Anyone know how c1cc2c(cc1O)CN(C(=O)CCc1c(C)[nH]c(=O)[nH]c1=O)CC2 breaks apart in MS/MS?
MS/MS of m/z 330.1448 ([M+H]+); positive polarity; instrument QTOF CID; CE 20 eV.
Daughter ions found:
{"Mz": [139.050,150.092,153.066,181.061,330.145],
 "height": [163,653,36,1000,181],
 "assignment": ["C6H7N2O2+","C9H12NO+","C7H9N2O2+","C8H9N2O3+","C17H20N3O4+"]}
